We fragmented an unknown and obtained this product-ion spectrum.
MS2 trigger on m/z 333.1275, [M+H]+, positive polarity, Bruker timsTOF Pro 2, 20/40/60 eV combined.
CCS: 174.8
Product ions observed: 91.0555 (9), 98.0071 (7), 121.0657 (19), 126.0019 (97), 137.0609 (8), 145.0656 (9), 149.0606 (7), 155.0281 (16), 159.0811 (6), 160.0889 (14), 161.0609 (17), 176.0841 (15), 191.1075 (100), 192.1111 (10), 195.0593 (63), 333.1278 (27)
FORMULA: C17H20N2O3S
SMILES: COc1ccc(OC)c(C2CCCN2C(=O)c2csc(C)n2)c1
